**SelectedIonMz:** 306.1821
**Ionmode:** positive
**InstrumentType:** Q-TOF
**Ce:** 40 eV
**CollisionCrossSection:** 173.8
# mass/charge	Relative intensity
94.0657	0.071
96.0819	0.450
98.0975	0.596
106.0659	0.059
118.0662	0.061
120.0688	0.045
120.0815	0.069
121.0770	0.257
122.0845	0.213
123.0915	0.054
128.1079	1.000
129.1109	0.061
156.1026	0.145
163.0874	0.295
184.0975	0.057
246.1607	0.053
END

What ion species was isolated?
[M+H]+
Exercise: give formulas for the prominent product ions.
128.1079 C7H14NO+, 98.0975 C6H12N+, 96.0819 C6H10N+
From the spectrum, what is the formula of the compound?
C16H23N3O3
Rings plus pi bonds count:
7
Which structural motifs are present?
amide; lactam; methoxy; pyridine
Propose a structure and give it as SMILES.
COC1CCCCN(CC(=O)NCc2ccncc2C)C1=O
